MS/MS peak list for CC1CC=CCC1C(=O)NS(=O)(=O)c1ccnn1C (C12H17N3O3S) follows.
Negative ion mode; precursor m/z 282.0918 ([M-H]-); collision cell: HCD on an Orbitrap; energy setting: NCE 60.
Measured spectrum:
41.0029, 21 C2HO-
41.9981, 641 CNO-
54.0345, 355 C3H4N-
63.9620, 20 O2S-
77.9651, 171 NO2S-
81.0454, 999 C4H5N2-
82.0168, 67
96.0563, 39
97.0403, 354
125.0353, 40
145.0073, 355 C4H5N2O2S-
160.0182, 495 C4H6N3O2S-
161.0022, 82
186.0338, 76 C6H8N3O2S-
214.0288, 109 C7H8N3O3S-
228.0445, 361 C8H10N3O3S-
